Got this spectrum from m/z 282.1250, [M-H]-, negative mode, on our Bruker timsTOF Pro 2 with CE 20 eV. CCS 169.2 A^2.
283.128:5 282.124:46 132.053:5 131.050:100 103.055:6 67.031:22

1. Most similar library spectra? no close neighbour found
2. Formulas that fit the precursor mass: C7H19FN7O2P (+0.3 ppm), C16H17N3O2 (+0.7 ppm), C9H22N3O5P (+9.1 ppm); 22 CHNOPSFCl formulas within 10 ppm
3. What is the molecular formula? C16H17N3O2
4. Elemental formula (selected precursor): C16H16N3O2-
5. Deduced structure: C(=O)(NC(C)Cn1cccn1)C1=Cc2ccccc2OC1
